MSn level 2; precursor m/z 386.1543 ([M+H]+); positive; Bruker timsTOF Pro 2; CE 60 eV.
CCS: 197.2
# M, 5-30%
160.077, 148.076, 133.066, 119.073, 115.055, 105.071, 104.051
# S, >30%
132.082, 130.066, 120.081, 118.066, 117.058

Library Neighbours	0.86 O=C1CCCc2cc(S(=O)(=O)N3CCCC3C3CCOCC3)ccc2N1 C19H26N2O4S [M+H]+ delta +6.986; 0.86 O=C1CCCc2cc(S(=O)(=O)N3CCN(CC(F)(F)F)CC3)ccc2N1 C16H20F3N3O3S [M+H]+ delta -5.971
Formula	C20H23N3O3S
Fragments	148.076 C9H10NO+, 132.082 C9H10N+, 130.066 C9H8N+, 120.081 C8H10N+, 118.066 C8H8N+, 117.058 C8H7N+, 115.055 C9H7+, 105.071 C8H9+
Smiles	O=C1CCCc2cc(S(=O)(=O)N3CCC(Nc4ccccc4)C3)ccc2N1
